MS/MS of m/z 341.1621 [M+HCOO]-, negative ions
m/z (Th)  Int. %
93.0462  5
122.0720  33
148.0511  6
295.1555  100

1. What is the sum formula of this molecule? C17H20N4O
2. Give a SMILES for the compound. Cc1nccc(CNC(=O)NCC2(c3ccccc3)CC2)n1
3. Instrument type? Bruker timsTOF Pro 2
4. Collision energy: stepped 20/40/60 eV
5. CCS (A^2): 188.5
